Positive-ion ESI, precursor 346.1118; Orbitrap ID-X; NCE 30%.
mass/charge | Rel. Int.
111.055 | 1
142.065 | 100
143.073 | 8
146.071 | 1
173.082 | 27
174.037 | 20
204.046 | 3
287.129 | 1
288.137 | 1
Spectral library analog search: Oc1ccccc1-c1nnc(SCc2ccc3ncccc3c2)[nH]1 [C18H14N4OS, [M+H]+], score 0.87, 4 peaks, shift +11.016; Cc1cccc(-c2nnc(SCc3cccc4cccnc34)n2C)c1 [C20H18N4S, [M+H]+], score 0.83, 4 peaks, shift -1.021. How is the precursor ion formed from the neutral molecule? [M+H]+. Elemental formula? C19H15N5S. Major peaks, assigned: 204.046 C9H8N4S+, 174.037 C10H8NS+, 173.082 C9H9N4+, 143.073 C10H9N+, 142.065 C10H8N+. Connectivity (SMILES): Cn1c2ccccc2n2c(SCc3cnc4ccccc4c3)nnc12.
